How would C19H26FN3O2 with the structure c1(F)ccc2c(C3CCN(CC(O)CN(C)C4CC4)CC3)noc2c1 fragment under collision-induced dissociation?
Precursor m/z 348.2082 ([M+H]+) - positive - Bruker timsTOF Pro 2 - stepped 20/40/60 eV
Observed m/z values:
86.097=15
128.108=9
190.067=32
233.110=100
277.136=29
348.208=48
